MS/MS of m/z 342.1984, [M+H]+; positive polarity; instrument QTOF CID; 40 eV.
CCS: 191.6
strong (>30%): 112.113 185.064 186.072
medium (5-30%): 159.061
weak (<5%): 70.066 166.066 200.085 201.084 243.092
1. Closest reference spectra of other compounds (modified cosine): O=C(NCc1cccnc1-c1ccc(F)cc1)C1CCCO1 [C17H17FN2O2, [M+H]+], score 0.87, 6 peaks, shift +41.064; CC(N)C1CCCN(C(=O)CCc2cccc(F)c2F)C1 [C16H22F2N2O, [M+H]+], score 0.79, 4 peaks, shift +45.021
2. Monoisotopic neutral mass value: 341.1903
3. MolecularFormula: C20H24FN3O
4. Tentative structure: CC1CCN(CC(=O)NC(c2ccncc2)c2ccc(F)cc2)CC1
5. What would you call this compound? N-[(4-fluorophenyl)(pyridin-4-yl)methyl]-2-(4-methylpiperidin-1-yl)acetamide
